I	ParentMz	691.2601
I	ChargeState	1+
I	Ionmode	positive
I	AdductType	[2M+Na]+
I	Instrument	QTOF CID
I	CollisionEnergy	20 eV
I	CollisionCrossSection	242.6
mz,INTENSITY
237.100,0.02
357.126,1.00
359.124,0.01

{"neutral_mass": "334.1351", "formula": "C17H22N2O3S", "smiles": "C=CCN(Cc1coc(-c2ccccc2)n1)S(=O)(=O)C(C)(C)C"}
